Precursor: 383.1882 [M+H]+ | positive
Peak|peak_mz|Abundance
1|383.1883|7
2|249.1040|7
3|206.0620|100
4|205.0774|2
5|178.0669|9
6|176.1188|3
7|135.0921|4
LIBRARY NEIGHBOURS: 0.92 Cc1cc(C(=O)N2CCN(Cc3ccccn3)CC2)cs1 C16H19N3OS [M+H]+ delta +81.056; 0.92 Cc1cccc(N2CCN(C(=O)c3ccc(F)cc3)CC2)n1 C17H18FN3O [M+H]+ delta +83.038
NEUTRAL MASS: 382.1805
CANDIDATE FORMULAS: C14H23FN10S (-0.7 ppm), C21H23FN4O2 (+1.1 ppm), C14H31N4O4PS (+1.5 ppm), C16H29F2N2O4P (-6.2 ppm); 77 CHNOPSFCl formulas within 10 ppm
FORMULA: C21H23FN4O2
PRECURSOR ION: C21H24FN4O2+
FRAGMENTS: 249.1040 C13H14FN2O2+, 206.0620 C11H9FNO2+, 178.0669 C10H9FNO+, 135.0921 C8H11N2+
GROUPS: amide; lactam; benzene ring; pyridine; piperazine; aryl fluoride
SMILES: C1CCC(=O)N1c1ccc(F)c(C(=O)N2CCN(c3cc(C)ccn3)CC2)c1
NAME: 1-{4-fluoro-3-[4-(4-methylpyridin-2-yl)piperazine-1-carbonyl]phenyl}pyrrolidin-2-one
INSTRUMENT: Bruker timsTOF Pro 2
COLLISION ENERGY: 40 eV
CCS: 186.4
